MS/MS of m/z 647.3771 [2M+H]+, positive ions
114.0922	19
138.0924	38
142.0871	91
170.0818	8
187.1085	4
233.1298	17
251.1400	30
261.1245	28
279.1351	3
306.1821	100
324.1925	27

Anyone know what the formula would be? C16H25N3O4. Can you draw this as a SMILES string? CN(C)C(=O)C1CCC(C(=O)NC2CCC(=O)NC23CCC3)O1. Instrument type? Bruker timsTOF Pro 2. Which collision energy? 60 eV. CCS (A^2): 237.8.
